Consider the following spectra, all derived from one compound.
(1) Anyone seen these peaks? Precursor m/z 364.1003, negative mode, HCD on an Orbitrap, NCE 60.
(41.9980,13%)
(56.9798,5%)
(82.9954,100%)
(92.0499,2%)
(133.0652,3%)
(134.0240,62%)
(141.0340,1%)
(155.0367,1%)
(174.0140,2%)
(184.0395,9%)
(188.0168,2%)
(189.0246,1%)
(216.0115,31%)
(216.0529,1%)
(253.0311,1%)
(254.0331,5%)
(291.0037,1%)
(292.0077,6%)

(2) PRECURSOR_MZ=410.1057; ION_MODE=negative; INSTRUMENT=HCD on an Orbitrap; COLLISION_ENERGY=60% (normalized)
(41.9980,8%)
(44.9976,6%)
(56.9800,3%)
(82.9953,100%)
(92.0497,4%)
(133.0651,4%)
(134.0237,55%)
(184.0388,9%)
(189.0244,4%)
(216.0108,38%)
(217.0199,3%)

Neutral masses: 365.1076 from 364.1003 as [M-H]-; 365.1075 from 410.1057 as [M+HCOO]-.
Formula: C21H19NO3S
Fragments: from the [M+HCOO]- precursor, 216.0108 C11H6NO2S-; 134.0237 C7H4NO2-; 92.0497 C6H6N-; 82.9953 C4H3S-; 41.9980 CNO-
Smiles: Cc1ccc(C(=O)COc2cccc(NC(=O)c3cccs3)c2)cc1C
